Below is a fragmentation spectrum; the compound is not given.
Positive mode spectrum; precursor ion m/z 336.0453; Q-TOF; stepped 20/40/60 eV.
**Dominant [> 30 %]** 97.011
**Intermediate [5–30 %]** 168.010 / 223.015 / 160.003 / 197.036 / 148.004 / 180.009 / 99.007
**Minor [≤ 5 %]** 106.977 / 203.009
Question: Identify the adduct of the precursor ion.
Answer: [M+H]+
Question: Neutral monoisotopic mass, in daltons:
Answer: 335.0374
Question: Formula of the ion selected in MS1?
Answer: C12H13F3N3OS2+
Question: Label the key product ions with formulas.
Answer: 223.015 C7H6F3N2OS+; 197.036 C6H8F3N2S+; 180.009 C6H5F3NS+; 168.010 C5H5F3NS+
Question: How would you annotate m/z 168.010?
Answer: C5H5F3NS+
Question: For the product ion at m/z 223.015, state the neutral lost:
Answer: C5H7NS
Question: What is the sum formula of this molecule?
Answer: C12H12F3N3OS2
Question: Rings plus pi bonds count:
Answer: 7
Question: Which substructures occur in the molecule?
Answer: urea, thiophene, thiazole, trifluoromethyl
Question: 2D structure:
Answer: O=C(NCCc1nc(C(F)(F)F)cs1)NCc1cccs1
